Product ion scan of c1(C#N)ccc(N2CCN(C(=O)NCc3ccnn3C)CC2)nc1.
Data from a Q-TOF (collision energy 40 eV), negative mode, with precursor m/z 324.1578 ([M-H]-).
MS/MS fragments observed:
m/z,abundance
188.0978,87
187.0993,909
158.0715,42
144.0588,26
132.0568,157
131.0481,214
118.0415,999
103.0292,40
91.0311,85
Ion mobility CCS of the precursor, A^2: 184.7
